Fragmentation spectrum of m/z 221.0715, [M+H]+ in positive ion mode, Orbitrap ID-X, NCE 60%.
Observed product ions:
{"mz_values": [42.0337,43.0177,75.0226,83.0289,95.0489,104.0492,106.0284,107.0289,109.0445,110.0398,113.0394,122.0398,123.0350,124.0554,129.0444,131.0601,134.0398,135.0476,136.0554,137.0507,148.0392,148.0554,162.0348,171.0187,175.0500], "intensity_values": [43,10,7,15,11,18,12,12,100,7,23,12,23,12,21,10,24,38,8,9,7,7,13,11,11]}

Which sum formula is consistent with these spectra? C11H9FN2O2
Compound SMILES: Cc1nn(-c2ccc(F)cc2)cc1C(=O)O
